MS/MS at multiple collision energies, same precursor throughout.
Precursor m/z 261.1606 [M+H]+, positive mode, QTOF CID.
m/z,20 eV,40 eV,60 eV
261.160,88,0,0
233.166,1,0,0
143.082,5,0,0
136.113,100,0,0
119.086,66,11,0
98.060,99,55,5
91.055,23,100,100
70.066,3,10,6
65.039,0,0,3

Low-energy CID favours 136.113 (C9H14N+), whereas high-energy CID favours 91.055 (C7H7+).
Q: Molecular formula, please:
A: C15H20N2O2
Q: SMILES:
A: CC(CNC(=O)C1CCCC(=O)N1)c1ccccc1
